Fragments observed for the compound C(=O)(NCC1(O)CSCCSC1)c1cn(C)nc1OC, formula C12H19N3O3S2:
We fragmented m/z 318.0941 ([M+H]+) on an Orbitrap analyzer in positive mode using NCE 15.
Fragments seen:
139.0502 = 42 / 145.0140 = 72 / 168.0769 = 4 / 300.0839 = 100 / 318.0934 = 3
